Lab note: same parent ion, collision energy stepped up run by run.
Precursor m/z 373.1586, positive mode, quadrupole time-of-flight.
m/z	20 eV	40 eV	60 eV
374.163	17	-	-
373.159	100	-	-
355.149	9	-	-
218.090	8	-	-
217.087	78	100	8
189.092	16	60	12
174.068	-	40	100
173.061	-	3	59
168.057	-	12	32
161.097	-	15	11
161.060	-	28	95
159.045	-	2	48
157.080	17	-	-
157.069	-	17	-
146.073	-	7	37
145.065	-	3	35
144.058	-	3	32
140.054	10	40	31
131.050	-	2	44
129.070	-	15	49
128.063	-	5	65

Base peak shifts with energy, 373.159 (C20H25N2O3S+) first, then 174.068 (C11H10O2+) at the top of the ramp.
PRECURSOR_TYPE: [M+H]+
Interpreted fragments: 217.087 C13H13O3+; 189.092 C12H13O2+; 174.068 C11H10O2+; 173.061 C11H9O2+; 168.057 C12H8O+; 161.097 C11H13O+; 161.060 C10H9O2+; 159.045 C10H7O2+
Chemical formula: C20H24N2O3S
Connectivity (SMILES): COc1ccc2c(c1)C1(CCO2)CC1C(=O)NCc1nc(C(C)C)cs1
